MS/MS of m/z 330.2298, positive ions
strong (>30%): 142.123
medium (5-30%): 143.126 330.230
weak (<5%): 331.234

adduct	[M+H]+
formula	C18H27N5O
fragments	142.123 C8H16NO+
smiles	CN(Cc1cnn(-c2ccccc2)n1)CC1CCN(CCO)CC1
name	2-[4-({methyl[(2-phenyl-2H-1,2,3-triazol-4-yl)methyl]amino}methyl)piperidin-1-yl]ethan-1-ol
instrument	Bruker timsTOF Pro 2
collision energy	20 eV
ccs	175.0
